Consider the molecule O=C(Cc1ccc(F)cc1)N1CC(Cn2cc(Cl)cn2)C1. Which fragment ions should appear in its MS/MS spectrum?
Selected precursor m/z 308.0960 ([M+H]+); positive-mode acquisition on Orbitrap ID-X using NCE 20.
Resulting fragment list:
# big peaks
308.096
# mid-size peaks
155.037, 173.047, 206.097
# small peaks
109.045, 172.063
